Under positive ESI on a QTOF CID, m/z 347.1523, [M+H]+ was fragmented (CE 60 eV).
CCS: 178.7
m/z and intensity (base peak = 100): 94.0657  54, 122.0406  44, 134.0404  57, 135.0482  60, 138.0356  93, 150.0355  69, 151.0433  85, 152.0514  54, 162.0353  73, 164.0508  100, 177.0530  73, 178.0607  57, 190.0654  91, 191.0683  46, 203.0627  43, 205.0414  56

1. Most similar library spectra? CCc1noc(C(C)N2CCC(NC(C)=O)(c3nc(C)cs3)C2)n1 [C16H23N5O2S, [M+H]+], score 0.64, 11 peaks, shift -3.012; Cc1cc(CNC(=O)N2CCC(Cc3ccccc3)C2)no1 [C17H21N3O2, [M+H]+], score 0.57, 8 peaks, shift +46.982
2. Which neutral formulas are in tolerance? C14H26ClF3N2S (-2.0 ppm), C16H27Cl2F3 (+2.4 ppm), C17H19FN4O3 (+2.6 ppm), C14H23ClF4N2O (+4.4 ppm), C11H28Cl2N6S (-6.6 ppm); 70 CHNOPSFCl formulas within 10 ppm
3. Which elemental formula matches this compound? C17H19FN4O3
4. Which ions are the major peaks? 178.0607 C8H8N3O2+; 164.0508 C9H7FNO+; 162.0353 C9H5FNO+; 152.0514 C8H7FNO+; 150.0355 C8H5FNO+; 138.0356 C7H5FNO+; 135.0482 C8H6FN+; 134.0404 C8H5FN+
5. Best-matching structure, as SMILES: CC1CN(C(=O)c2cn(CC3(C)COC3)nn2)c2cccc(F)c2O1
